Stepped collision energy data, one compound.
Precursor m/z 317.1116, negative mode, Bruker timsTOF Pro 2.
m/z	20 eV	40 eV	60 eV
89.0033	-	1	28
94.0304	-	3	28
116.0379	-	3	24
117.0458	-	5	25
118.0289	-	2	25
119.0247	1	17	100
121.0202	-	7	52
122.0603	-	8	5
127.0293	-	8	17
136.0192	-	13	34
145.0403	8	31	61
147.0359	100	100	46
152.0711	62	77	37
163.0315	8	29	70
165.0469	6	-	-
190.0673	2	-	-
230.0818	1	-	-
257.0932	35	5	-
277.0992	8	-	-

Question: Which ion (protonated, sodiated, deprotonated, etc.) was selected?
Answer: [M-H]-
Question: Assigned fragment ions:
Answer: 257.0932 C14H13N2O3-; 163.0315 C8H4FN2O-; 145.0403 C8H5N2O-; 127.0293 C8H3N2-; 119.0247 C6H3N2O-; 118.0289 C7H4NO-; 117.0458 C7H5N2-; 116.0379 C7H4N2-
Question: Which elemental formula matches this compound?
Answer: C14H17F3N2O3
Question: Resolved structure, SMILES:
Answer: FC(F)(F)COc1cnccc1CNC(=O)C1CCCOC1
